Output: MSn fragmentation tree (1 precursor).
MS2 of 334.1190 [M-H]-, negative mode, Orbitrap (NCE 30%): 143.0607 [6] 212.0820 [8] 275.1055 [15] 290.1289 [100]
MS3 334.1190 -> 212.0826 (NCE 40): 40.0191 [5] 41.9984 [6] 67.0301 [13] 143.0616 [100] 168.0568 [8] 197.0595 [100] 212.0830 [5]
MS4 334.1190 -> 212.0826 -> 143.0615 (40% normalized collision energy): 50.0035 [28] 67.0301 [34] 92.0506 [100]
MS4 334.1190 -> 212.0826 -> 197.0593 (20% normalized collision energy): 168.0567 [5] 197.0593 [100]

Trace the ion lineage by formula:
C19H16N3O3- -(C7H6O2)-> C12H10N3O- -(C3H3NO)-> C9H7N2-
C19H16N3O3- -(C7H6O2)-> C12H10N3O- -(CH3)-> C11H7N3O-
Formula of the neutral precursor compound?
C19H17N3O3
SMILES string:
CC(NC(=O)c1ccccc1C(=O)O)c1ccc(-n2ccnc2)cc1
Which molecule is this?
N-[1-(4-Imidazol-1-yl-phenyl)-ethyl]-phthalamic acid
